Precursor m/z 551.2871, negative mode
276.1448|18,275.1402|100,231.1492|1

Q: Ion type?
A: [2M-H]-
Q: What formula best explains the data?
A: C15H20N2O3
Q: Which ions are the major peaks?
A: 275.1402 C15H19N2O3-
Q: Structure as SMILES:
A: C1(C(=O)NC(C)c2cccnc2)CCC(C(=O)O)CC1
Q: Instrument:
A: Bruker timsTOF Pro 2
Q: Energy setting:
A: 40 eV
Q: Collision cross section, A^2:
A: 230.1
